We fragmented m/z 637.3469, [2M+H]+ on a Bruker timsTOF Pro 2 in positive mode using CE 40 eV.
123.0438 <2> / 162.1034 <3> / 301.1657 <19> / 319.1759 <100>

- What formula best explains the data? C16H22N4O3
- Parent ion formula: C32H45N8O6+
- Substructures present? amide; alcohol; furan
- What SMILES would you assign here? CCc1occc1C(=O)NCC1CC(c2nncn2C)CC1O
- Compound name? 2-ethyl-N-{[(1R,2R,4S)-2-hydroxy-4-(4-methyl-4H-1,2,4-triazol-3-yl)cyclopentyl]methyl}furan-3-carboxamide
